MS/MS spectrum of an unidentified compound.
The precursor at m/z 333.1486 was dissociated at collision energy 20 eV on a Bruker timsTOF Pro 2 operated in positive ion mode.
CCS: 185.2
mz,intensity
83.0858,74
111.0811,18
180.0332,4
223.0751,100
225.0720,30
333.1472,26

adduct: [M+H]+
formula: C17H21ClN4O
smiles: N#Cc1cnc(N2CCN(C(=O)C3CCCCC3)CC2)c(Cl)c1
